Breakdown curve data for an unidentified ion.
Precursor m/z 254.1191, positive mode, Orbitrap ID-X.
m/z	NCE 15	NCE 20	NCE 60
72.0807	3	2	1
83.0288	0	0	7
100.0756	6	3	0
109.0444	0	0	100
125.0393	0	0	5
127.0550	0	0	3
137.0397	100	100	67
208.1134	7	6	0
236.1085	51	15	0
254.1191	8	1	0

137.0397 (C8H6FO+) dominates at low energy and 109.0444 (C7H6F+) at high energy.
ADDUCT: [M+H]+
FORMULA: C13H16FNO3
SMILES: Cc1cc(F)ccc1C(=O)NCC(C)(C)C(=O)O
